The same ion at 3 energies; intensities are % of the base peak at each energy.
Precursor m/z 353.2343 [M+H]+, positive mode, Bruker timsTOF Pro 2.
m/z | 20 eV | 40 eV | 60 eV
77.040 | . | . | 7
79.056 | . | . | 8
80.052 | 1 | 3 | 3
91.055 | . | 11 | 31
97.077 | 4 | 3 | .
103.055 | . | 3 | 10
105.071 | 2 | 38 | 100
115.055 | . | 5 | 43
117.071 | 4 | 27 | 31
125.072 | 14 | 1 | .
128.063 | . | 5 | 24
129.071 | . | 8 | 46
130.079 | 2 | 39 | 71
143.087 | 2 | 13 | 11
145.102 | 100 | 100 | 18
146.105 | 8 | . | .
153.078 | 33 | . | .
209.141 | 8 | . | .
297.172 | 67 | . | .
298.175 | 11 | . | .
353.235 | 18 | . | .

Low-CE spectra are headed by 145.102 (C11H13+); high-CE spectra are headed by 105.071 (C8H9+).
Formula: C21H28N4O
Smiles: Cc1ccccc1C1CC(N(C(=O)c2cn(C(C)(C)C)nn2)C2CC2)C1
